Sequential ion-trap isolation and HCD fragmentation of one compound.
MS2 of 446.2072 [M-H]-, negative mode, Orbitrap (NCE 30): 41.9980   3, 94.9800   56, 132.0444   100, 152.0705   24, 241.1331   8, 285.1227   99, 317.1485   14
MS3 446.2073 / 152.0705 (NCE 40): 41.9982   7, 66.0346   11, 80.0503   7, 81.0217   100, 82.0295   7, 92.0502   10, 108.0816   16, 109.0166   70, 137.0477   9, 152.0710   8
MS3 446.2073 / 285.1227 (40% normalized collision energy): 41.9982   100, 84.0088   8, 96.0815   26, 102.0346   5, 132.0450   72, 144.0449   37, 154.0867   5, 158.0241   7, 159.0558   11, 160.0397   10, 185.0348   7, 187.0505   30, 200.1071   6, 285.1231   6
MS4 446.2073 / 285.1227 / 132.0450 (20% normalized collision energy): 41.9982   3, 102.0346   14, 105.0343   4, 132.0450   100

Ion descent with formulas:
C26H28N3O4-, minus C18H18N2O2 gives C8H10NO2-
C26H28N3O4-, minus C10H11NO gives C16H17N2O3-, minus C8H11NO2 gives C8H6NO-
{"formula": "C26H29N3O4", "class": "Carboxylic acids and derivatives", "name": "EiM08-03966", "smiles": "COC(=O)C(Cc1c[nH]c2ccccc12)NC(=O)C(CC(C)C)N1Cc2ccccc2C1=O"}
